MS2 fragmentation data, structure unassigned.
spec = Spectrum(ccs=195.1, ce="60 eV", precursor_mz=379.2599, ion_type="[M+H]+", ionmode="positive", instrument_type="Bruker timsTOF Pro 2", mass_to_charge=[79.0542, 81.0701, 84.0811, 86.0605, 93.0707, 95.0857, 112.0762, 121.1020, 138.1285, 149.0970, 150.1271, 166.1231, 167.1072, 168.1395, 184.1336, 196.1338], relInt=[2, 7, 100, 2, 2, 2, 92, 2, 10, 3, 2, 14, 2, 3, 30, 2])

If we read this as [M+H]+, the neutral should be 379.2599 - 1.0073 = 378.2526 Da.
Of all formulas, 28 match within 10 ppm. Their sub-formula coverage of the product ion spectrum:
C21H34N2O4 +2.0 ppm, 99%
C19H31FN6O -4.5 ppm, 99%
C17H30N8O2 +9.1 ppm, 99%
C21H34N2O4 or C17H30N8O2? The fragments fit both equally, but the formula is C21H34N2O4 (+2.0 ppm, RDBE 6).
Breaking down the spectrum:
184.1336 C10H18NO2+, loss of C11H17NO2
166.1231 C10H16NO+, loss of C11H19NO3
149.0970 C10H13O+, loss of C11H22N2O3
138.1285 C9H16N+, loss of C12H19NO4
112.0762 C6H10NO+, loss of C15H25NO3
84.0811 C5H10N+, loss of C16H25NO4; tetrahydropyridinium (piperidine type)
81.0701 C6H9+, loss of C15H26N2O4
Product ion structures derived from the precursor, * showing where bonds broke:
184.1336 *N1CCC(C(=O)O)C2CCCCC21
166.1231 *C1CCCN(C(=O)C(C)CC)C1
138.1285 *C1CCN(*)C2CCCCC12
84.0811 *C1CCCN(*)C1
Structure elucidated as O=C(O)C1CCN(C(=O)C2CCCN(C(=O)C(C)CC)C2)C2CCCCC12; its formula is C21H34N2O4.
